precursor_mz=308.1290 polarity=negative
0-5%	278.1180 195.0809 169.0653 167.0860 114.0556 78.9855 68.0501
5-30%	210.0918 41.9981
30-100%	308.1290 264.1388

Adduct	[M-H]-
Formula	C19H19NO3
Fragments	264.1388 C18H18NO-; 210.0918 C14H12NO-; 41.9981 CNO-
Groups	carboxylic acid, amide, benzene ring, pyrrolidine
Smiles	O=C(O)C1CCN(C(=O)C2CC2c2ccc3ccccc3c2)C1
Instrument	Orbitrap ID-X
Collision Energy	stepped or merged NCE 20/30/60
